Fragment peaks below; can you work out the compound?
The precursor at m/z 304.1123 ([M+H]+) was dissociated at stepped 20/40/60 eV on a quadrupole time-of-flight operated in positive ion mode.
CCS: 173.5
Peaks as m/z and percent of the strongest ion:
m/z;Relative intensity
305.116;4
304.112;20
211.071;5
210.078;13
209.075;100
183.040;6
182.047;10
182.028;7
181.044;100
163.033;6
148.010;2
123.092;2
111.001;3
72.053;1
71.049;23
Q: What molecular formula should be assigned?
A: C15H17N3O2S
Q: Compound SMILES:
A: CCN(C(=O)c1csc(C2CCCO2)n1)c1ccncc1
